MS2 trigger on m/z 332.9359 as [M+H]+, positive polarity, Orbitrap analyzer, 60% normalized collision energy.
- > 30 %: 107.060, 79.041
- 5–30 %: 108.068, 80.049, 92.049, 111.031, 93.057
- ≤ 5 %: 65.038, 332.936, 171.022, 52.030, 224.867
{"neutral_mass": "331.9289", "formula": "C10H9BrN2O2S2", "rdbe": "7", "smiles": "O=S(=O)(NCc1cccnc1)c1ccc(Br)s1"}
